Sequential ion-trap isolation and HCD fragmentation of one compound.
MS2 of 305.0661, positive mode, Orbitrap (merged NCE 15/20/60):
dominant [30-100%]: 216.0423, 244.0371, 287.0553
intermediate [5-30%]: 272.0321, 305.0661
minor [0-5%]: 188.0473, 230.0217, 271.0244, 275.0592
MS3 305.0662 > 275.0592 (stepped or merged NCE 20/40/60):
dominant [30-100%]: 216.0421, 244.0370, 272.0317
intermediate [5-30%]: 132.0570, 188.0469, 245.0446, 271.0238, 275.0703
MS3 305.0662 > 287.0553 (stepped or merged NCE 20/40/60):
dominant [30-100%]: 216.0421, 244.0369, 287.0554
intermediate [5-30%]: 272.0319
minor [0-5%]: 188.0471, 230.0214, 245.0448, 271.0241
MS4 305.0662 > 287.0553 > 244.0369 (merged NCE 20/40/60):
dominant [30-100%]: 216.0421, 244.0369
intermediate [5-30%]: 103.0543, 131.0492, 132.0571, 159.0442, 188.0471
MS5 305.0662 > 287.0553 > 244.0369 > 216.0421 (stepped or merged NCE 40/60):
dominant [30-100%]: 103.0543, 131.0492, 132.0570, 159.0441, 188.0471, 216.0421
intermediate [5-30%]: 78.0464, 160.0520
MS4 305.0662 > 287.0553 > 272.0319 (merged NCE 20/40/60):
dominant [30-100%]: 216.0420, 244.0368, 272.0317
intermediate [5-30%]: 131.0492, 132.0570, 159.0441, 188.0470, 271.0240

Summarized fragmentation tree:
C15H13O7+ -(H2O)-> C15H11O6+ -(C2H3O)-> C13H8O5+ -(CO)-> C12H8O4+
C15H13O7+ -(H2O)-> C15H11O6+ -(CH3)-> C14H8O6+
Precursor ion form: [M+H]+. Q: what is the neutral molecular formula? C15H12O7. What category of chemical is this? Organoheterocyclic compounds > Benzopyrans > 1-benzopyrans. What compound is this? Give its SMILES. COc1cc2oc3c(c(=O)c2c(C(=O)O)c1O)COC(C)=C3.
